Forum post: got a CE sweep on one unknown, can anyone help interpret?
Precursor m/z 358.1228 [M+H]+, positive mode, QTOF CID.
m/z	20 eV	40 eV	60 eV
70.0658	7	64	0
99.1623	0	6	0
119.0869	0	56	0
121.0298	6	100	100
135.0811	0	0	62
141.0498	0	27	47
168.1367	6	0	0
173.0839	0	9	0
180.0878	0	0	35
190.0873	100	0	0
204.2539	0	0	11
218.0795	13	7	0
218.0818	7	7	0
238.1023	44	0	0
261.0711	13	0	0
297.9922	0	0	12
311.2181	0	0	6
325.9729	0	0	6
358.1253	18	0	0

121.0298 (C7H5O2+) becomes the base peak at high energy, while 190.0873 (C11H12NO2+) holds that role at low energy.
Key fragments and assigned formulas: 238.1023 C11H16N3OS+; 218.0795 C12H12NO3+; 190.0873 C11H12NO2+; 180.0878 C9H12N2O2+; 121.0298 C7H5O2+; 70.0658 C4H8N+
Chemical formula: C18H19N3O3S
What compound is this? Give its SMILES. O=C(Nc1nc(C2CC2)cs1)C1CCCN1C(=O)c1ccccc1O
